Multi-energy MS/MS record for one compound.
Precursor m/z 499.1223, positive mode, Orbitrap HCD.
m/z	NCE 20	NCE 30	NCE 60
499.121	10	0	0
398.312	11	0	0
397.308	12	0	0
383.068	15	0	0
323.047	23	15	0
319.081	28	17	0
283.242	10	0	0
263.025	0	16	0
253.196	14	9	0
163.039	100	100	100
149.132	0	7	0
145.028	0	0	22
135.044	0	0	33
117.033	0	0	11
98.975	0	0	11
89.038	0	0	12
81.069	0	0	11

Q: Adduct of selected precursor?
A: [M+H-H2O]+
Q: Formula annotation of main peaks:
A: 319.081 C16H15O7+; 163.039 C9H7O3+; 145.028 C9H5O2+; 135.044 C8H7O2+; 117.033 C8H5O+; 89.038 C7H5+
Q: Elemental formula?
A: C25H24O12
Q: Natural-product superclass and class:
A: Shikimates and Phenylpropanoids; Phenylpropanoids (C6-C3); Cinnamic acids and derivatives
Q: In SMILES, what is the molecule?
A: O=C(C=Cc1ccc(O)c(O)c1)OC1C(O)CC(OC(=O)C=Cc2ccc(O)c(O)c2)(C(=O)O)CC1O
Q: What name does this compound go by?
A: 1,4-Dicaffeoylquinic acid
Q: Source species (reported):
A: Echinacea angustifolia, Echinacea purpurea, Echinacea pallida, Cynara cardunculus and 6 more
